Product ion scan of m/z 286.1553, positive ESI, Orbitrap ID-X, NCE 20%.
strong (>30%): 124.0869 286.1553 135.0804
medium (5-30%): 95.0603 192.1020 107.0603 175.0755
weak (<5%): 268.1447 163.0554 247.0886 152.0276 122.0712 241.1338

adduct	[M+H]+
formula	C16H19N3O2
groups	amide; methoxy; benzene ring; pyrazole
smiles	COc1cccc(C(C)C(=O)N2CCc3[nH]ncc3C2)c1
